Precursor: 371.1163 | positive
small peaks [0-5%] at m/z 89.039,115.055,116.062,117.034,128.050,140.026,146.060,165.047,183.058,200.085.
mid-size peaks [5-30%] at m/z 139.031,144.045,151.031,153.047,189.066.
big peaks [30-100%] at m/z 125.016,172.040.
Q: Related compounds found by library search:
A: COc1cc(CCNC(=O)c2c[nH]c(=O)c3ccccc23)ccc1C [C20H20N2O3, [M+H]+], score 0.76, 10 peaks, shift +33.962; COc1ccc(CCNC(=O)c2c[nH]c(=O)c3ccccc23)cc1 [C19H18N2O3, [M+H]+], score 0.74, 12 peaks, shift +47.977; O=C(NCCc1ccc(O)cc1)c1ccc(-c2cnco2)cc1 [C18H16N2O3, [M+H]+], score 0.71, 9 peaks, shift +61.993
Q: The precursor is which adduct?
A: [M+H]+
Q: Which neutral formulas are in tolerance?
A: C20H19ClN2O3 (+1.6 ppm), C15H24F2O4S2 (+1.7 ppm), C11H20F5N2O4P (+2.5 ppm), C18H24ClO4P (-2.8 ppm); 126 CHNOPSFCl formulas within 10 ppm
Q: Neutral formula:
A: C20H19ClN2O3
Q: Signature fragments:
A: 125.016 = chlorobenzyl
Q: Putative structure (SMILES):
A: COCCC(NC(=O)c1c[nH]c(=O)c2ccccc12)c1ccc(Cl)cc1
Q: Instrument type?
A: Bruker timsTOF Pro 2
Q: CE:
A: 40 eV
Q: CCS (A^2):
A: 186.0
